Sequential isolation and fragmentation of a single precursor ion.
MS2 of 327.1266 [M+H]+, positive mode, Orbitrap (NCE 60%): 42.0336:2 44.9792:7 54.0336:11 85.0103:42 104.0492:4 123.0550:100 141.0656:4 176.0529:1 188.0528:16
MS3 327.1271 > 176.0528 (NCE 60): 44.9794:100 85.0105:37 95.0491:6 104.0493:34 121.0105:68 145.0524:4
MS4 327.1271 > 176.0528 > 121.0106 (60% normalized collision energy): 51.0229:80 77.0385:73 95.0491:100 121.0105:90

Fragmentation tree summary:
C17H19N4OS+ -(C7H9N3O)-> C10H10NS+ -(C3H5N)-> C7H5S+
1. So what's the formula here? C17H18N4OS
2. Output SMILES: c1(C(=O)NCCc2csc(-c3ccccc3)n2)cc(C)nn1C
